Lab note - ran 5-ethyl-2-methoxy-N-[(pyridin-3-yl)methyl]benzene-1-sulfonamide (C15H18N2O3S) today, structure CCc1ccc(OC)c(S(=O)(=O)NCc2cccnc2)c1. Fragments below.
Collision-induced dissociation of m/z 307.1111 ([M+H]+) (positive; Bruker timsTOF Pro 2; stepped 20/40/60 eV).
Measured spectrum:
'79.042','0.338' C5H5N+ / '79.054','0.061' C6H7+ / '80.049','0.230' C5H6N+ / '92.050','0.331' C6H6N+ / '105.070','0.082' C8H9+ / '107.061','0.704' C6H7N2+ / '199.043','0.135' C9H11O3S+ / '307.111','1.000' C15H19N2O3S+
